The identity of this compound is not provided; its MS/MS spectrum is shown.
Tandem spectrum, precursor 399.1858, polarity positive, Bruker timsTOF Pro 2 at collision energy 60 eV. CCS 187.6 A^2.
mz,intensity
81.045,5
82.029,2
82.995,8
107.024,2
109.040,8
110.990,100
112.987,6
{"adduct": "[M+H]+", "precursor_ion": "C21H27N4O2S+", "fragments": "110.990 C5H3OS+; 109.040 C5H5N2O+; 82.995 C4H3S+; 81.045 C4H5N2+", "formula": "C21H26N4O2S", "groups": "amide, piperidine, thiophene", "smiles": "N1(C(=O)c2ccnnc2)CCC(C2CCCN(C(=O)c3ccsc3)CC2)CC1", "name": "4-[1-(pyridazine-4-carbonyl)piperidin-4-yl]-1-(thiophene-3-carbonyl)azepane"}
